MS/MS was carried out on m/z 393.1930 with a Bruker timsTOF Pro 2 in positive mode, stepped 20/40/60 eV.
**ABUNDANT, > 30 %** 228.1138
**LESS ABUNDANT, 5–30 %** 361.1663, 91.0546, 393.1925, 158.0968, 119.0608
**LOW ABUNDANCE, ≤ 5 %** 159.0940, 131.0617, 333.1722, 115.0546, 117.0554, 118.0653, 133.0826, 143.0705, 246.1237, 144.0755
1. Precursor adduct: [M+H]+
2. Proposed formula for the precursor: C22H25N4O3+
3. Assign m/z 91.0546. C7H7+
4. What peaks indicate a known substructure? 91.0546 = benzyl/tropylium
5. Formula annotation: C22H24N4O3
6. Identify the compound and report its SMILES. COC(=O)Cc1ccccc1NC(=O)c1nc(C)n(-c2ccccc2C(C)C)n1
7. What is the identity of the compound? methyl 2-(2-{5-methyl-1-[2-(propan-2-yl)phenyl]-1H-1,2,4-triazole-3-amido}phenyl)acetate
